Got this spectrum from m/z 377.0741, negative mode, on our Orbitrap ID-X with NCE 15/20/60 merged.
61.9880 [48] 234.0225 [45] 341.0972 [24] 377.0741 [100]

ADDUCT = [M+Cl]-
NEUTRAL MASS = 342.1038
CANDIDATE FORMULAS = C14H21ClF2O5 (+0.4 ppm), C9H20FN6O3PS (+2.3 ppm), C18H18N2O3S (+2.6 ppm), C10H14N8O6 (+3.1 ppm), C16H15FN6S (-4.7 ppm); 45 CHNOPSFCl formulas within 5 ppm
FORMULA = C18H18N2O3S
GROUPS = alcohol; urea; benzene ring; furan; thiophene
SMILES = c1cc(C(O)CNC(=O)Nc2ccccc2C)sc1-c1ccco1
